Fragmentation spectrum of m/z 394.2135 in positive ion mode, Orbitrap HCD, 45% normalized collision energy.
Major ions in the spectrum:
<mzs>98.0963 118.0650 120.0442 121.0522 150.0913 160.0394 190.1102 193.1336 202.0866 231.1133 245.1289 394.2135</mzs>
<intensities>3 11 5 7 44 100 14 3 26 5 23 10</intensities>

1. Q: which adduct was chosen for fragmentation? [M+H]+
2. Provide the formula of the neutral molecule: C23H27N3O3
3. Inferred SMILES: COc1ccccc1N1CCN(CCCCN2C(=O)c3ccccc3C2=O)CC1
